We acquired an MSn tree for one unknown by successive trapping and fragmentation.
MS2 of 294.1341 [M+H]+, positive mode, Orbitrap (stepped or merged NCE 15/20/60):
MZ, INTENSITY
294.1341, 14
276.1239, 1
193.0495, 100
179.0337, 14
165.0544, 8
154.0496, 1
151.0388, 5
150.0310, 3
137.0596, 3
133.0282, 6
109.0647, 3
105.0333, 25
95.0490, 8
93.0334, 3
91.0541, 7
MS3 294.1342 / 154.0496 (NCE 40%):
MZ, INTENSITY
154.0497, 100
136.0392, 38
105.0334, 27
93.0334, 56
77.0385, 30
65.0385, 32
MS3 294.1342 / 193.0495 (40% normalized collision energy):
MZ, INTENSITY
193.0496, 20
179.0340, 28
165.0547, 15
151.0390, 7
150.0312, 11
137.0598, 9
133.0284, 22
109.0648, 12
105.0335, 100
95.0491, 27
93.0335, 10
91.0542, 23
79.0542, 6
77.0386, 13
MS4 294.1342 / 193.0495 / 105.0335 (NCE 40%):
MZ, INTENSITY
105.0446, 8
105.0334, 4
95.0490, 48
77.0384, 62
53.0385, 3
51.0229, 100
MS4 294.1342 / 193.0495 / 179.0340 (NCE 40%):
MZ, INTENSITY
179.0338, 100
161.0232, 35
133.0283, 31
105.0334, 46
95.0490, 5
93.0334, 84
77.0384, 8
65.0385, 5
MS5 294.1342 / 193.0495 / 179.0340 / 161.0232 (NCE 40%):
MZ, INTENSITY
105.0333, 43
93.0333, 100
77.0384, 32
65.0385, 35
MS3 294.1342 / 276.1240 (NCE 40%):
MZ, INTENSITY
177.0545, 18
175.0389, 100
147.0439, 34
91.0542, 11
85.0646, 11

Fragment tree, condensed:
C15H20NO5+, minus C5H11NO gives C10H9O4+, minus C3H4O3 gives C7H5O+
C15H20NO5+, minus C5H11NO gives C10H9O4+, minus CH2 gives C9H7O4+, minus H2O gives C9H5O3+
C15H20NO5+, minus H2O gives C15H18NO4+
Candidate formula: C15H19NO5. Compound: 2-methoxy-4-methyl-5-{[(oxolan-2-yl)methyl]carbamoyl}benzoic acid. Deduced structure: COc1cc(C)c(C(=O)NCC2CCCO2)cc1C(=O)O.
